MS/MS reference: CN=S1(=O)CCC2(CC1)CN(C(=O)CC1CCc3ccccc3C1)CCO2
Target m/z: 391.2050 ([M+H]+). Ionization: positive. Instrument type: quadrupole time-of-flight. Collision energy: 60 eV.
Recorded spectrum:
{91.055 [55] 98.060 [37] 105.070 [25] 108.081 [38] 112.076 [101] 117.070 [51] 126.092 [37] 127.055 [66] 128.063 [191] 129.070 [999] 131.086 [58] 140.108 [22] 143.086 [20] 145.102 [48]}
Ion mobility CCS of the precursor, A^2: 194.8
